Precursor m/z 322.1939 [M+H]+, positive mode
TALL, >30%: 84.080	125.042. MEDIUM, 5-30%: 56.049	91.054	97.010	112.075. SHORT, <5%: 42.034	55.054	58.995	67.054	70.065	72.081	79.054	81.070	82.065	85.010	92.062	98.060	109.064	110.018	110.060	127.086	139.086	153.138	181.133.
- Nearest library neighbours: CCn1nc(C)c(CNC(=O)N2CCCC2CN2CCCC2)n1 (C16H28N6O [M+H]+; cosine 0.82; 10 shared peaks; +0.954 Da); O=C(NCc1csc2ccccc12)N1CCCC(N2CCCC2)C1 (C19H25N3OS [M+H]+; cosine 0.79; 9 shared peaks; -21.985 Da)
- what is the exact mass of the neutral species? 321.1875
- Chemical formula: C17H27N3OS
- Formula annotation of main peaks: 125.042 C7H9S+; 91.054 C7H7+; 84.080 C5H10N+
- What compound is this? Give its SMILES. CCc1ccc(CNC(=O)N2CCCC(N3CCCC3)C2)s1
- Instrument: Orbitrap ID-X
- CE: NCE 60
